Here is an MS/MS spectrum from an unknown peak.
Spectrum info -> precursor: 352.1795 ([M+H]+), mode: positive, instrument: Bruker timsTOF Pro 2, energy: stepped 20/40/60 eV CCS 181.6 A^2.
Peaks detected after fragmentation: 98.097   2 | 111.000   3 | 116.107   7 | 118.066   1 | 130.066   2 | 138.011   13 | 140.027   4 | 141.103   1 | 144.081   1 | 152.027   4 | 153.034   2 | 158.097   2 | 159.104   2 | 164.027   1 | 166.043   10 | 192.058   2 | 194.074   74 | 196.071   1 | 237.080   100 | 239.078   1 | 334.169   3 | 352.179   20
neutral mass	351.1714
formula	C18H26ClN3O2
rdbe	7
groups	alcohol, aniline nitrogen, urea, benzene ring, piperidine, aryl chloride
smiles	CN(CC1(CO)CC1)C(=O)NC1CCCN(c2ccccc2Cl)C1
